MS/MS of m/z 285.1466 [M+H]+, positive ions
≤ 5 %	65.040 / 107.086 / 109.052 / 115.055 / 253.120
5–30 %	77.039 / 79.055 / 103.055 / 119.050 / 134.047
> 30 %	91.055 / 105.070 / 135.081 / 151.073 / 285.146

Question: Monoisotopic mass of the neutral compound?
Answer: 284.1386
Question: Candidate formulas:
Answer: C11H25FN2OS2 (+0.3 ppm), C14H16N6O (+2.7 ppm), C13H21ClN4O (-3.7 ppm), C10H24N2O5S (-4.5 ppm), C16H22F2S (-6.0 ppm); 26 CHNOPSFCl formulas within 10 ppm
Question: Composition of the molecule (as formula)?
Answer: C14H16N6O
Question: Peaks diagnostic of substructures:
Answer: 91.055 = benzyl/tropylium, 77.039 = phenyl
Question: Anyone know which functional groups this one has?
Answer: methoxy, benzene ring, imidazole, pyrimidine
Question: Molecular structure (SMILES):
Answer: COCc1ccc(CNc2nc(N)nc3nc[nH]c23)cc1
Question: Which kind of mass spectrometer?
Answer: Bruker timsTOF Pro 2
Question: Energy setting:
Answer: 20/40/60 eV combined
Question: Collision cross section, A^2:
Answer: 169.9
